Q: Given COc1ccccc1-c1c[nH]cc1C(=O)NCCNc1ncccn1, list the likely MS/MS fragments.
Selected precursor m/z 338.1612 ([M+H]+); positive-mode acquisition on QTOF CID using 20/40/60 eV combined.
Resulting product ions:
- 102.046  4
- 122.072  6
- 127.054  3
- 129.058  3
- 130.042  2
- 139.098  4
- 142.042  3
- 144.081  5
- 145.065  2
- 155.050  2
- 157.053  6
- 172.076  10
- 185.048  74
- 200.071  100
- 338.161  6
